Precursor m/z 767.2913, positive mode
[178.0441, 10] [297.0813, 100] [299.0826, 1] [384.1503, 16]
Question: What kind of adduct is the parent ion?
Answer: [2M+H]+
Question: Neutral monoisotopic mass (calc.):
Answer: 383.1416
Question: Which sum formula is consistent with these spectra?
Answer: C19H21N5O2S
Question: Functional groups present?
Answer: amide; aniline nitrogen; benzene ring; morpholine; pyrazole; thiazole
Question: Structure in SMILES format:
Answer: Cn1cc(-c2csc(CNc3ccc(C(=O)N4CCOCC4)cc3)n2)cn1
Question: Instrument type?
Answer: Bruker timsTOF Pro 2
Question: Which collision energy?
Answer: 40 eV
Question: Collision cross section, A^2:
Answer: 264.8
